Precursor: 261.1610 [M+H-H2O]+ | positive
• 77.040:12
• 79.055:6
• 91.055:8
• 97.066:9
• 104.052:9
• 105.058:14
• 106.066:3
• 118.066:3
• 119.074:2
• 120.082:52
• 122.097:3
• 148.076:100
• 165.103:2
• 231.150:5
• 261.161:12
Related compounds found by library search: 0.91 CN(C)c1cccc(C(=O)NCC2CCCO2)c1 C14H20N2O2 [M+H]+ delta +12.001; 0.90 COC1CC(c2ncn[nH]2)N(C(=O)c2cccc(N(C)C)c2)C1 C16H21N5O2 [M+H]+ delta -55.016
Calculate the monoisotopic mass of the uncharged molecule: 278.1630
What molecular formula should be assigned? C15H22N2O3
Which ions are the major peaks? 148.076 C9H10NO+, 120.082 C8H10N+, 105.058 C7H7N+, 104.052 C7H6N+, 97.066 C6H9O+, 91.055 C7H7+, 79.055 C6H7+, 77.040 C6H5+
Putative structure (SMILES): CN(C)c1cccc(C(=O)NCC2(O)CCOCC2)c1
Instrument: Bruker timsTOF Pro 2
CE: 20/40/60 eV combined
Collision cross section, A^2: 170.3
